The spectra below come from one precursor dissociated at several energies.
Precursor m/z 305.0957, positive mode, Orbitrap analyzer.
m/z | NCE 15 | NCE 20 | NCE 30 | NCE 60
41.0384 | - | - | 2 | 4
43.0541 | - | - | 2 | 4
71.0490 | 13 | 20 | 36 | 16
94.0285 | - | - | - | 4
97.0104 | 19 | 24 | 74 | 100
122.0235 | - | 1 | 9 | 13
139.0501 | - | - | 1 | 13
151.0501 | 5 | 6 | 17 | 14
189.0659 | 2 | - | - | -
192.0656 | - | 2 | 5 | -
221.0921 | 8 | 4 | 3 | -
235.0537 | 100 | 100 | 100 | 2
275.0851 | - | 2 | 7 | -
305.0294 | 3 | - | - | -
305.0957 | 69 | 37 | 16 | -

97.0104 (C5H5S+) becomes the base peak at high energy, while 235.0537 (C11H11N2O2S+) holds that role at low energy.
{"adduct": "[M+H]+", "formula": "C15H16N2O3S", "smiles": "O=C(NCc1cccs1)c1ccnc(OC2CCOC2)c1"}
